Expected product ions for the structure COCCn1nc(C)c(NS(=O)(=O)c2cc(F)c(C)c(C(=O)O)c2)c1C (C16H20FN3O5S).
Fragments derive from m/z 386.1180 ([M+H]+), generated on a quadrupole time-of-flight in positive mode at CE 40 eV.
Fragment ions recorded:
> 30 %	83.060; 97.076; 100.076; 124.087; 128.095; 168.114
5–30 %	69.045; 96.068
